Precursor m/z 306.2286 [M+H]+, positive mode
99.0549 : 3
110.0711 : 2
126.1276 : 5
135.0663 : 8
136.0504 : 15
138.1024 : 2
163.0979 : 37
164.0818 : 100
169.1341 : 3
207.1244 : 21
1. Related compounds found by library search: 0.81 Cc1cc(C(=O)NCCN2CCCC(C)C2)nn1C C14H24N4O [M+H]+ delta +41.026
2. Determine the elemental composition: C16H27N5O
3. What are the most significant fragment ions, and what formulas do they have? 207.1244 C10H15N4O+, 164.0818 C8H10N3O+, 163.0979 C8H11N4+, 136.0504 C6H6N3O+, 135.0663 C6H7N4+
4. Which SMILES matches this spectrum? Cc1nn2c(c1C(=O)NCCN1CCCC(C)C1)NCCC2
5. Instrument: Orbitrap ID-X
6. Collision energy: 60% (normalized)
